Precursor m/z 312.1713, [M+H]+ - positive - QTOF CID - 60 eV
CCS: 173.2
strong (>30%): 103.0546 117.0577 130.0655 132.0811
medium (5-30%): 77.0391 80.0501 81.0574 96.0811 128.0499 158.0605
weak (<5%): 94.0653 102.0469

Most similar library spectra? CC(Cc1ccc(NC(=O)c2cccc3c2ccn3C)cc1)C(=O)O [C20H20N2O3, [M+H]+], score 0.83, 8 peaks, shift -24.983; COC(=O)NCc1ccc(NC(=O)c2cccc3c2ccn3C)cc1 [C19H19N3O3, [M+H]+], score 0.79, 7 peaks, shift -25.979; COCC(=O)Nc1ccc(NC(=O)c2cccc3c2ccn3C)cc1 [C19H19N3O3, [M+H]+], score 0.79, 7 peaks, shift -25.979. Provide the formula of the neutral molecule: C18H21N3O2. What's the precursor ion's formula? C18H22N3O2+. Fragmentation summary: 158.0605 C10H8NO+; 132.0811 C9H10N+; 130.0655 C9H8N+; 128.0499 C9H6N+; 117.0577 C8H7N+. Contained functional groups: amide; pyridine. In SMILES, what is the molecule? Cc1noc(C)c1C(C)CNC(=O)c1cc2c(C)cccn2c1.
